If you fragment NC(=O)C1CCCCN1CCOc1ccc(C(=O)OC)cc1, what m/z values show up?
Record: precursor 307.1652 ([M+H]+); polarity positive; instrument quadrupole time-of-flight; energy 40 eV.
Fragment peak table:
69.0575 34
82.0653 87
83.0733 556
96.0811 116
110.0969 165
111.1046 277
126.0914 34
147.0442 27
151.0754 35
179.0714 37
234.1133 53
262.1444 999
